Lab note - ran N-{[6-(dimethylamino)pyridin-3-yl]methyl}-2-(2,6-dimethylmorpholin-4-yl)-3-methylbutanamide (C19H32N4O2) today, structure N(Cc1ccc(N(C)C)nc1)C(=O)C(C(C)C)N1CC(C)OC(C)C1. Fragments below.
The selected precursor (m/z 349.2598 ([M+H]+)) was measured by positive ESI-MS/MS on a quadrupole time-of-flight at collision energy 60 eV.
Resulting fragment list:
{"ions": [[178.098, 3, "C9H12N3O+"], [170.155, 11, "C10H20NO+"], [135.092, 100, "C8H11N2+"], [133.075, 2, "C8H9N2+"], [121.075, 7, "C7H9N2+"], [120.069, 12, "C7H8N2+"], [119.061, 4, "C7H7N2+"], [114.092, 5, "C6H12NO+"], [108.081, 11, "C7H10N+"], [107.074, 14, "C7H9N+"], [106.066, 15, "C7H8N+"], [94.066, 55, "C6H8N+"], [93.058, 51, "C6H7N+"], [92.050, 6, "C6H6N+"], [78.035, 2, "C5H4N+"], [67.055, 4, "C5H7+"]]}
